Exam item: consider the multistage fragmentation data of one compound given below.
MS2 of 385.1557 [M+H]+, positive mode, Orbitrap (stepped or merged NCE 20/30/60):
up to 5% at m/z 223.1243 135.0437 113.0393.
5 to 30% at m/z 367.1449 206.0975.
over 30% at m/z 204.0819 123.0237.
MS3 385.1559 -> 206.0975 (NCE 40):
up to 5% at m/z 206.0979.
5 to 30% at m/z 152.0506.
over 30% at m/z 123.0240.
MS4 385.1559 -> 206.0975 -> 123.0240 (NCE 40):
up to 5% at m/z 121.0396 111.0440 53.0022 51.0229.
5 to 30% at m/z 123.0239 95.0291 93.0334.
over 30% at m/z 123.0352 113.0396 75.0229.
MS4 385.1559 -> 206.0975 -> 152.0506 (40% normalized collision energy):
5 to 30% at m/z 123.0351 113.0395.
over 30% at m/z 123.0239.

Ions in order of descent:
C21H22FN2O4+ -(C9H9NO3)-> C12H13FNO+ -(C5H9N)-> C7H4FO+
C21H22FN2O4+ -(C9H9NO3)-> C12H13FNO+ -(C4H6)-> C8H7FNO+
{"formula": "C21H21FN2O4", "smiles": "c1cccc(C(=O)N2CCC(NC(=O)Cc3cccc(C(=O)O)c3)CC2)c1F"}
